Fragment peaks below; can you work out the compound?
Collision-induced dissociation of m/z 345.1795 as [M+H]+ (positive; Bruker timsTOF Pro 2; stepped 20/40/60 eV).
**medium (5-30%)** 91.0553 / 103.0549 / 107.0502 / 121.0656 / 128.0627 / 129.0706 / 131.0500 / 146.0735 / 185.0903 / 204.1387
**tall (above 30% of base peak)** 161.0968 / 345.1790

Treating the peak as [M+H]+ leaves a neutral of 345.1795 - 1.0073 = 344.1722 Da.
Taking C17H23F3N2O2 from the 49 candidates at 10 ppm (+3.1 ppm error, RDBE 6).
Interpretation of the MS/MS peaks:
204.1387 C13H18NO+, loss of C4H6F3NO
185.0903 C6H12F3N2O+, loss of C11H12O
Suggested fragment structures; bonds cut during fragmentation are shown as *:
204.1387 *CN(C)C1CC(c2cccc(OC)c2)C1
185.0903 *N(C)CC(=O)N(C)CC(F)(F)F
Confirmed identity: N-methyl-2-{methyl[(1r,3r)-3-(3-methoxyphenyl)cyclobutyl]amino}-N-(2,2,2-trifluoroethyl)acetamide, C17H23F3N2O2, COc1cccc(C2CC(N(C)CC(=O)N(C)CC(F)(F)F)C2)c1
Can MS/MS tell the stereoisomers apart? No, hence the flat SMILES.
